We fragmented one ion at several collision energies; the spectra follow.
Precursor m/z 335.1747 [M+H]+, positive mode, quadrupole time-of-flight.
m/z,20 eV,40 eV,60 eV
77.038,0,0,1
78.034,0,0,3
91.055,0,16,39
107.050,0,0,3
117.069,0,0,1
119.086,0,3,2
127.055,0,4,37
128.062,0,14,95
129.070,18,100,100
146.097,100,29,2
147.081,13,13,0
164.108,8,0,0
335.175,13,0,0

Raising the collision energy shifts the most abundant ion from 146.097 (C10H12N+) to 129.070 (C10H9+).
What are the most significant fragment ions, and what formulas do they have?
147.081 C10H11O+, 146.097 C10H12N+, 129.070 C10H9+, 128.062 C10H8+, 127.055 C10H7+, 91.055 C7H7+
Neutral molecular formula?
C21H22N2O2
Assigned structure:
CC(NC(=O)NC1C2Cc3ccccc3C21)C1COc2ccccc21
